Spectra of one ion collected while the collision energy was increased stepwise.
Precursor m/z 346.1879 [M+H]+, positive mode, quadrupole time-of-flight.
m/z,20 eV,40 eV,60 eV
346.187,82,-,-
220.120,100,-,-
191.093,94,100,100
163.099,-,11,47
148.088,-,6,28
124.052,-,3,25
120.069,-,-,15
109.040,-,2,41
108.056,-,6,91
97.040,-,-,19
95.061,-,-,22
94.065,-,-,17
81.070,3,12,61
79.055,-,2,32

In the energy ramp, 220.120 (C10H14N5O+) starts as the base peak and 191.093 (C9H11N4O+) ends as it.
1. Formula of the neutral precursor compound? C17H23N5O3
2. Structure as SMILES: CCC1CCC(C(=O)N2CC(C)(c3nnc(-c4cn(C)cn4)o3)C2)O1
